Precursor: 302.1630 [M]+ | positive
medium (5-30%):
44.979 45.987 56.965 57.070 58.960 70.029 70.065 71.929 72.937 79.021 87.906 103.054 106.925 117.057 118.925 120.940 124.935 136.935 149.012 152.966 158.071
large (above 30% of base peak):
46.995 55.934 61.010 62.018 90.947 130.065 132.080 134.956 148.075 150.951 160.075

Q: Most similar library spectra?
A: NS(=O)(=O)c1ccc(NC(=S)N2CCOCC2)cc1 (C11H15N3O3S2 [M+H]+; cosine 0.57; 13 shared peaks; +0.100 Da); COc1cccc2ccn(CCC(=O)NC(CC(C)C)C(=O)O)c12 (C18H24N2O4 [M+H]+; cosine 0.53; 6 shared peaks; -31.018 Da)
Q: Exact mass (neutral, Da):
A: 302.1630
Q: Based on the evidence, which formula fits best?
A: C17H22N2O3
Q: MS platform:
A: Orbitrap ID-X
Q: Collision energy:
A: 60% (normalized)
